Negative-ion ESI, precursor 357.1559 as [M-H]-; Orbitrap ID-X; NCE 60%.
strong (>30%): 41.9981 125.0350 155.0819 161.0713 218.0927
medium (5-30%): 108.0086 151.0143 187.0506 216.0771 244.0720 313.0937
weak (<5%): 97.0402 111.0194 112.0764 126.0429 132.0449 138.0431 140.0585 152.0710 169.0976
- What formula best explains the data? C18H22N4O4
- Which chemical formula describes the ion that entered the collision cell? C18H21N4O4-
- Peak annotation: 161.0713 C9H9N2O-; 125.0350 C5H5N2O2-; 41.9981 CNO-
- Key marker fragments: 41.9981 = cyanate
- Any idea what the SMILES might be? CCC1(CC)NC(=O)N(CC(=O)Nc2ccc3c(c2)C(=O)NCC3)C1=O
